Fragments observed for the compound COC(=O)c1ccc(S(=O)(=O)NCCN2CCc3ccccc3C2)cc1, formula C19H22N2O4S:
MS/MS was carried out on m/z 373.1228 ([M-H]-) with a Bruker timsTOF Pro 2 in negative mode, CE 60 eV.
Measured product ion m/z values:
92.028 ... 184 C6H4O-
120.022 ... 100 C7H4O2-
135.032 ... 294
135.045 ... 812 C8H7O2-
149.049 ... 36
150.055 ... 129
151.040 ... 1000
199.012 ... 35
